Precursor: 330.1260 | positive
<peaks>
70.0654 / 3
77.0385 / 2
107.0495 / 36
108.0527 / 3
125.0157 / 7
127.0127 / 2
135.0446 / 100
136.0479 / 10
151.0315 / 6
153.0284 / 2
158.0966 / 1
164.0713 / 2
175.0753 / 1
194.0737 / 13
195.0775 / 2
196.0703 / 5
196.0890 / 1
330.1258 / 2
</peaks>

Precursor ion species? [M+H]+
Neutral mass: 329.1183
Which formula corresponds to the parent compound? C19H20ClNO2
Key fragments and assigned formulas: 194.0737 C11H13ClN+, 151.0315 C9H8Cl+, 135.0446 C8H7O2+, 125.0157 C7H6Cl+, 107.0495 C7H7O+
Groups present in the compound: carboxylic acid; tertiary amine; benzene ring; pyrrolidine; aryl chloride
Structural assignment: O=C(O)c1ccc(CN2CCCC2Cc2ccccc2Cl)cc1
Instrument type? Bruker timsTOF Pro 2
Collision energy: 40 eV
CCS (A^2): 172.4
